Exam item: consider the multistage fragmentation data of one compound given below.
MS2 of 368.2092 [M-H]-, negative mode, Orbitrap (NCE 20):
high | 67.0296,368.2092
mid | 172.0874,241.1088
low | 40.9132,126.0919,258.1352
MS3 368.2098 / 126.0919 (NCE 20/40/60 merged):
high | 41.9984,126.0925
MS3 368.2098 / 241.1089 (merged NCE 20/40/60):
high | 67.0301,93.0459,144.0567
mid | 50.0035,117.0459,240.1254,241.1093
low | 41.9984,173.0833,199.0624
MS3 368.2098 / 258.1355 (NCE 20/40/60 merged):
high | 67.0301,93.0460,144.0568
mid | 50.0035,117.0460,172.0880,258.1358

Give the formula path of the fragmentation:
C20H26N5O2-, minus C13H14N4O gives C7H12NO-
C20H26N5O2-, minus C7H13NO gives C13H13N4O-
C20H26N5O2-, minus C7H10O gives C13H16N5O-
1. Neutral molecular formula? C20H27N5O2
2. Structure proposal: CC(CC(=O)NCc1cccnc1-n1ccnc1)NC(=O)C1CCCCC1
